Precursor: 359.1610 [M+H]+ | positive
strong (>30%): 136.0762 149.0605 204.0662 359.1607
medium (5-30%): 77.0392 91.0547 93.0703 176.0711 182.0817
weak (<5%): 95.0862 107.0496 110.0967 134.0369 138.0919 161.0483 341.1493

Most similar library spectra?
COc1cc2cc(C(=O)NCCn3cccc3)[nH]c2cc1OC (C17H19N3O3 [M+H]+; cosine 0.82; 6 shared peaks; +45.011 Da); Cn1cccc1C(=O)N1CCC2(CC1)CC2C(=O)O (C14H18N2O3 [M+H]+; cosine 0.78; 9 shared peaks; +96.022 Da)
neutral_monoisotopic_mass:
358.1529
Which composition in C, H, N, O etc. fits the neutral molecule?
C19H22N2O5
Fragment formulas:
204.0662 C11H10NO3+; 182.0817 C9H12NO3+; 176.0711 C10H10NO2+; 149.0605 C9H9O2+; 136.0762 C8H10NO+; 93.0703 C7H9+; 91.0547 C7H7+; 77.0392 C6H5+
Structure, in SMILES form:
COc1cc2cc(C(=O)N3CCC4(C(=O)O)CCCC34)[nH]c2cc1OC
Instrument:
Bruker timsTOF Pro 2
Collision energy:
stepped 20/40/60 eV
CCS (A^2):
189.1
